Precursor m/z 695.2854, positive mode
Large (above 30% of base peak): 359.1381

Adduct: [2M+Na]+
Formula: C17H21FN2O4
Instrument: Bruker timsTOF Pro 2
Collision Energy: stepped 20/40/60 eV
Ccs: 243.5
